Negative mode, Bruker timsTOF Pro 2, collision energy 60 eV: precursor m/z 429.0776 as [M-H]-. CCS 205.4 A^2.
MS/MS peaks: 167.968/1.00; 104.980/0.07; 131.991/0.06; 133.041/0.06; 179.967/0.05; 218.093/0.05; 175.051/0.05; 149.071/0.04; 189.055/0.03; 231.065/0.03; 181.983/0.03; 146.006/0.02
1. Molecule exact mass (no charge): 430.0866
2. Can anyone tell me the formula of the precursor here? C20H18ClN4O3S-
3. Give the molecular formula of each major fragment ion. 167.968 C7H3ClNS-, 133.041 C7H5N2O-, 131.991 C7H2NS-
4. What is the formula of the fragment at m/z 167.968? C7H3ClNS-
5. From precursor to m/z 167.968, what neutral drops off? C13H15N3O3
6. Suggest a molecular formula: C20H19ClN4O3S
7. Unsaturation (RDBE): 13
8. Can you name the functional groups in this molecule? amide, benzene ring, pyridine, thiophene, aryl chloride
9. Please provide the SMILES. CCN(CC(=O)Nc1ccc(NC(C)=O)cc1)C(=O)c1cc2c(Cl)cncc2s1
